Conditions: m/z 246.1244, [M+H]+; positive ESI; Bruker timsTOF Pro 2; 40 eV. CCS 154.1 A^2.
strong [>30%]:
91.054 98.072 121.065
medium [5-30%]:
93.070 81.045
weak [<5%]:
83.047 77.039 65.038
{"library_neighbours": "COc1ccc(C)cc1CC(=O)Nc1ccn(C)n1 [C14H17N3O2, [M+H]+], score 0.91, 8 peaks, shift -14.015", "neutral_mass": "245.1164", "formula": "C13H15N3O2", "diagnostic_ions": "91.054 = benzyl/tropylium, 77.039 = phenyl", "groups": "amide, methoxy, benzene ring, pyrazole", "smiles": "COc1ccccc1CC(=O)Nc1ccn(C)n1"}
